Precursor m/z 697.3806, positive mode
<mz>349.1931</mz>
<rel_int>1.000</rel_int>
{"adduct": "[2M+H]+", "formula": "C19H25FN2O3", "precursor_ion": "C38H51F2N4O6+", "instrument": "Bruker timsTOF Pro 2", "collision_energy": "20 eV", "ccs": "257.5"}
